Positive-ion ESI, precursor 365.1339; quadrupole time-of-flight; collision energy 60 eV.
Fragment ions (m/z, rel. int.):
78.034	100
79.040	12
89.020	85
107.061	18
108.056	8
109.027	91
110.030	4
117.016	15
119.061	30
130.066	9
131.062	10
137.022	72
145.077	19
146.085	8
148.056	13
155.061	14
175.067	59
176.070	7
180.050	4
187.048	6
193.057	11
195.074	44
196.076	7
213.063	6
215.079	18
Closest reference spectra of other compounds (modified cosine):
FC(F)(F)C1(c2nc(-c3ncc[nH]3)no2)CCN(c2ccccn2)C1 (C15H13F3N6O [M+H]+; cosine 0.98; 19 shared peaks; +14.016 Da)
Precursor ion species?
[M+H]+
Formula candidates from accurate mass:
C16H15F3N6O (+1.9 ppm), C9H22ClFN6O6 (-2.0 ppm), C17H23ClF2O4 (+3.7 ppm), C10H25FN4O5S2 (+4.3 ppm), C12H21ClF4N4O2 (-6.3 ppm); 114 CHNOPSFCl formulas within 10 ppm
Top-ranked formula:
C16H15F3N6O
Parent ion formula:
C16H16F3N6O+
Key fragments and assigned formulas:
215.079 C10H10F3N2+; 193.057 C10H7F2N2+; 109.027 C4H4F3+; 89.020 C4H3F2+; 78.034 C5H4N+
SMILES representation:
Cn1cc(-c2noc(C3(C(F)(F)F)CCN(c4ccccn4)C3)n2)cn1
So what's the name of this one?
2-{3-[3-(1-methyl-1H-pyrazol-4-yl)-1,2,4-oxadiazol-5-yl]-3-(trifluoromethyl)pyrrolidin-1-yl}pyridine
